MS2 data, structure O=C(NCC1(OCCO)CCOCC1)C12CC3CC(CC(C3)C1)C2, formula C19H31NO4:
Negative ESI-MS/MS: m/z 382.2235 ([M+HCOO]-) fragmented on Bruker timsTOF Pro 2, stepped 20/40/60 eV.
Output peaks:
178.1234 134 C11H16NO-
244.1706 109 C16H22NO-
246.1879 29 C16H24NO-
274.1809 286 C17H24NO2-
292.1916 38 C17H26NO3-
336.2179 999 C19H30NO4-
382.2226 497
